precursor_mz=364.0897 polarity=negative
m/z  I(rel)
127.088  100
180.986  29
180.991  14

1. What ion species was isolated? [M-H]-
2. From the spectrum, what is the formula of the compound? C17H20ClN3O2S
3. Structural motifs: amide; urea; benzene ring; pyrrolidine; thiophene; aryl chloride
4. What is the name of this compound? 3-(carbamoylmethyl)-N-[(5-chloro-3-methyl-1-benzothiophen-2-yl)methyl]pyrrolidine-1-carboxamide
5. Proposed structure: Cc1c(CNC(=O)N2CCC(CC(N)=O)C2)sc2ccc(Cl)cc12
6. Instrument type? Bruker timsTOF Pro 2
7. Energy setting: 40 eV
8. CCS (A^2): 189.4
